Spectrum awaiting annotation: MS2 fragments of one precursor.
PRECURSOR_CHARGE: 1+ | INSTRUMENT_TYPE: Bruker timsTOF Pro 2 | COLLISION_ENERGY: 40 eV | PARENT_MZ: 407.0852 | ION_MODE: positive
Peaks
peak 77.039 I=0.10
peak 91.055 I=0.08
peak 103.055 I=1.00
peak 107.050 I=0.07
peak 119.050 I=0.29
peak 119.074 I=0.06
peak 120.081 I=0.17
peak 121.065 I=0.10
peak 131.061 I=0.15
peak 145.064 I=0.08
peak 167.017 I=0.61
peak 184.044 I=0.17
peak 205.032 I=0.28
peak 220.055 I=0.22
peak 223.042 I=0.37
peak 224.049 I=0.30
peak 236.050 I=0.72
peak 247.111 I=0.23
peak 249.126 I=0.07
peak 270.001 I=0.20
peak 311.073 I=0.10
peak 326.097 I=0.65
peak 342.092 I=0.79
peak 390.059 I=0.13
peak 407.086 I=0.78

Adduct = [M+H]+
Formula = C17H18N4O4S2
Smiles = CS(=O)(=O)c1ccc2ncnc(NCCc3ccc(S(N)(=O)=O)cc3)c2c1
